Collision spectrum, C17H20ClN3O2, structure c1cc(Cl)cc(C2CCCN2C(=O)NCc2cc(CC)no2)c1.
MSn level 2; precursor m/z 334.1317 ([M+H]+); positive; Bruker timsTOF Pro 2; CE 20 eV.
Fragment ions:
         ProductMz Relative intensity         assignment
--------------------------------------------------------
           334.132                818      C17H21ClN3O2+
           225.079                 79       C11H14ClN2O+
           208.053               1000        C11H11ClNO+
           182.074                150         C10H13ClN+
           165.048                486          C10H10Cl+
           153.067                224          C7H9N2O2+
